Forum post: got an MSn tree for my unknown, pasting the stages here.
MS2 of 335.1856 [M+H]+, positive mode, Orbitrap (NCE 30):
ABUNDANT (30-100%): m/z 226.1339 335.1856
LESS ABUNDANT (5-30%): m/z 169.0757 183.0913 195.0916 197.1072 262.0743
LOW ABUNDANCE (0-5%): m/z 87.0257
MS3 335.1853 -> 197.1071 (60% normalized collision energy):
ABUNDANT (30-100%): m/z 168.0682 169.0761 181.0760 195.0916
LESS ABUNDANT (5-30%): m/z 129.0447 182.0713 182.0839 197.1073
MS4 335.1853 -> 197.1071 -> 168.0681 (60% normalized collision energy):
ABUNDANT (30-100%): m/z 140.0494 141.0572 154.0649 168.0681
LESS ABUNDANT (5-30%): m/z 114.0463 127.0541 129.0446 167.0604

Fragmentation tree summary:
C20H23N4O+ -(C7H10N2O)-> C13H13N2+ -(C2H5)-> C11H8N2+
Formula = C20H22N4O
Smiles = c1cnc2nc(C3CCN(Cc4cc(C5CC5)on4)CC3)ccc2c1
Name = 2-{1-[(5-cyclopropyl-1,2-oxazol-3-yl)methyl]piperidin-4-yl}-1,8-naphthyridine
